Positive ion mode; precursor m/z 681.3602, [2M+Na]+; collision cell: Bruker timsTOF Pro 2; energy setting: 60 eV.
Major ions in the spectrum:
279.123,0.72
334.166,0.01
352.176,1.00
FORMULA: C17H23N5O2
FRAGMENTS: 279.123 C16H15N4O+
SMILES: O=C(CC1(O)CCCN(Cc2nncn2-c2ccccc2)C1)NC
